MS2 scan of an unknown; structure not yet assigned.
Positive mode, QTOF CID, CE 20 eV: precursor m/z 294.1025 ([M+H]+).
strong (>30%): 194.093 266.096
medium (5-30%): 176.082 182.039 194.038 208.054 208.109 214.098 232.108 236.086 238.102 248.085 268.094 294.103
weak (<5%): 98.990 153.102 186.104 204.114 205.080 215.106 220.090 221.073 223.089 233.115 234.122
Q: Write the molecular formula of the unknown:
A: C12H15N5O2S
Q: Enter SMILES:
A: Cc1nnsc1C(=O)Nc1cc(C2CCOCC2)[nH]n1
